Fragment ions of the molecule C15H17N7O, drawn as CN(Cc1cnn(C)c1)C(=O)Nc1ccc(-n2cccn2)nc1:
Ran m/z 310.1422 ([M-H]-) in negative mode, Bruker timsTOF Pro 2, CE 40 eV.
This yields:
INTENSE [30-100%] at m/z 81.047 [C4H5N2-], 158.037, 159.068, 185.047.
MODERATE [5-30%] at m/z 91.030 [C5H3N2-], 95.062 [C5H7N2-], 134.035, 214.074.
FAINT [0-5%] at m/z 107.049, 122.072, 157.037, 157.040, 184.042 [C9H4N4O-], 187.063, 310.147 [C15H16N7O-].
Ion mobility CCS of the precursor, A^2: 179.5
